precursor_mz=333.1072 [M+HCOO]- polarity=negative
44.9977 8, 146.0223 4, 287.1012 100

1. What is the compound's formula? C13H15F3N2O2
2. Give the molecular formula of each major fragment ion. 287.1012 C13H14F3N2O2-; 146.0223 C6H3F3N-
3. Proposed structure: O=C(NCC1CCCOC1)c1ccc(C(F)(F)F)nc1
4. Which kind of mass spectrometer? Orbitrap ID-X
5. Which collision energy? 20% (normalized)
